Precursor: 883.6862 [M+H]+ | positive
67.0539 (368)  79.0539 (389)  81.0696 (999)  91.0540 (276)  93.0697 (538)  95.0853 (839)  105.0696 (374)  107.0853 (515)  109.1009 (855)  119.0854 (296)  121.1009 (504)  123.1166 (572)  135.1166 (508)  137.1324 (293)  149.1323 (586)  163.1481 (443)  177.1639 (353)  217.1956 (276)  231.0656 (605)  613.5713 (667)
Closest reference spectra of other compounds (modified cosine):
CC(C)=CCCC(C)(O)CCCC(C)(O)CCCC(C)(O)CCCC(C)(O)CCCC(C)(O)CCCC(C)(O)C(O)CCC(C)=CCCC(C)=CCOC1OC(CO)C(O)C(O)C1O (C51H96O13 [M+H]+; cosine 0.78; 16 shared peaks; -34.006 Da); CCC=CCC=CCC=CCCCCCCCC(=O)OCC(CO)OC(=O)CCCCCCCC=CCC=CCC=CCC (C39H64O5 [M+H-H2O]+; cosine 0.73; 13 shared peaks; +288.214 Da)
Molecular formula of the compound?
C51H94O11
Fragmentation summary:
149.1323 C11H17+; 123.1166 C9H15+; 109.1009 C8H13+; 107.0853 C8H11+; 81.0696 C6H9+
Groups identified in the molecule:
alcohol, glycoside, prenyl
Q: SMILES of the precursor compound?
CC(C)=CCCC(C)(O)CCCC(C)(O)CCCC(C)(O)CCCC(C)(O)CCCC(C)(O)CCCC(C)=CCCC(C)=CCCC(C)=CCOC1OC(CO)C(O)C(O)C1O
Which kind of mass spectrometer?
Orbitrap ID-X
Energy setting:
NCE 15/20/30/60 merged
